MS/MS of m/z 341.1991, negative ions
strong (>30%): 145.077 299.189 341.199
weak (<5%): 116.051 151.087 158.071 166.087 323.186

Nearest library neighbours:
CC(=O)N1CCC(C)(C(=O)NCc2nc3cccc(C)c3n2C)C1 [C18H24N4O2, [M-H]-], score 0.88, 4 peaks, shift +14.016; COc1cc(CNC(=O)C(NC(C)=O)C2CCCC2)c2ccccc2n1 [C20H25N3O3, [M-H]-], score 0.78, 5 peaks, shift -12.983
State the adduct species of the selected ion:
[M-H]-
If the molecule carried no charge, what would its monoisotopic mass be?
342.2056
Which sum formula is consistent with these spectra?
C19H26N4O2
Key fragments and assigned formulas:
299.189 C17H23N4O-; 145.077 C9H9N2-; 116.051 C8H6N-
Any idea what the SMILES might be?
Cn1c(CNC(=O)C2(NC(C)=O)CCCCC2)nc2cc(C)ccc21
MS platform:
Bruker timsTOF Pro 2
Collision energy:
stepped 20/40/60 eV
Collision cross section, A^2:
190.5
